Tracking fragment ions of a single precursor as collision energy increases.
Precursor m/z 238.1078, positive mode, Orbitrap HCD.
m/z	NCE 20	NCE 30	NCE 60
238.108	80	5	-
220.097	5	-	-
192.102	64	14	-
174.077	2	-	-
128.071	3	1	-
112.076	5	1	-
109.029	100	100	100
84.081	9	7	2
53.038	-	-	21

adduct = [M+H]+
fragments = 192.102 C11H14NO2+; 109.029 C6H5O2+; 53.038 C4H5+
formula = C12H15NO4
smiles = OC(=O)C1(C)CCN(C(=O)c2ccc(C)o2)C1
